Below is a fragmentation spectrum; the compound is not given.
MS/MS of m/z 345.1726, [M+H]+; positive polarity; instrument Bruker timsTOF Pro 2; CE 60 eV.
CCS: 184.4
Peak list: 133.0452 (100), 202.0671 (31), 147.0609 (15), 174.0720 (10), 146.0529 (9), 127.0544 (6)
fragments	202.0671 C12H9FNO+, 174.0720 C11H9FN+
formula	C18H21FN4O2
groups	amide; urea; benzene ring; piperidine; aryl fluoride
smiles	Cn1c(C(=O)NC2CCN(C(N)=O)CC2)ccc1-c1ccc(F)cc1
